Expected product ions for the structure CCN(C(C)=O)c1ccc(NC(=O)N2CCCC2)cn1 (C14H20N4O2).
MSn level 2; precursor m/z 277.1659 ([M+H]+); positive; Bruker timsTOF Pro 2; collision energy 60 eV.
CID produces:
peaks = [(80.0370,11,"C4H4N2+"),(81.0447,6,"C4H5N2+"),(91.0294,9,"C5H3N2+"),(93.0450,4,"C5H5N2+"),(107.0483,6),(108.0556,3,"C5H6N3+"),(109.0398,7),(119.0243,51,"C6H3N2O+"),(135.0434,38),(136.0511,100,"C6H6N3O+"),(162.0670,7,"C8H8N3O+"),(164.0828,22,"C8H10N3O+")]
CCS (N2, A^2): 167.4
